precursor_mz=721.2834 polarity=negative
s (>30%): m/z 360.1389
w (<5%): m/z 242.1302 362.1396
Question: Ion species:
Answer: [2M-H]-
Question: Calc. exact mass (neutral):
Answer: 361.1460
Question: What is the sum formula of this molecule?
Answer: C18H23N3O3S
Question: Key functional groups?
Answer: amide; sulfone; tertiary amine; benzene ring; indole; piperidine
Question: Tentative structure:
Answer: O=S1(=O)CCN(C2CCN(C(=O)c3cc4ccccc4[nH]3)CC2)CC1
Question: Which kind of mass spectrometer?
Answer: Bruker timsTOF Pro 2
Question: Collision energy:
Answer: 40 eV
Question: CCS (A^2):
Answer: 261.4
